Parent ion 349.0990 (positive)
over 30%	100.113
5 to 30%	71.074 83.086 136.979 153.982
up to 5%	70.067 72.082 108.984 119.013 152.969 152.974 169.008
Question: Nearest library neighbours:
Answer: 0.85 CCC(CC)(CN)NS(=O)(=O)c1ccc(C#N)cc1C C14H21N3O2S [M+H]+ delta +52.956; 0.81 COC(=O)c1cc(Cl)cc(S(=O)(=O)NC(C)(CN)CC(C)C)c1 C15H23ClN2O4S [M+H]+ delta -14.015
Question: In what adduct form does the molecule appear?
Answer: [M+H]+
Question: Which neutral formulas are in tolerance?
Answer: C21H17O3P (+0.6 ppm), C14H27Cl2FS2 (+0.6 ppm), C14H21ClN2O4S (+1.9 ppm); 114 CHNOPSFCl formulas within 10 ppm
Question: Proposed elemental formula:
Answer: C14H21ClN2O4S
Question: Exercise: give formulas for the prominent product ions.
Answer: 153.982 C7H3ClO2+; 152.974 C7H2ClO2+; 136.979 C7H2ClO+; 100.113 C6H14N+; 83.086 C6H11+; 72.082 C4H10N+; 71.074 C4H9N+
Question: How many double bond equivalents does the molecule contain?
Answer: 5
Question: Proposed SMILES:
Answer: NCC(CC)(CC)NS(=O)(=O)c1ccc(C(=O)OC)c(Cl)c1
Question: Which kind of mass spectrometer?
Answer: Bruker timsTOF Pro 2
Question: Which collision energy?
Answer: 60 eV
Question: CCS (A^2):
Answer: 185.5
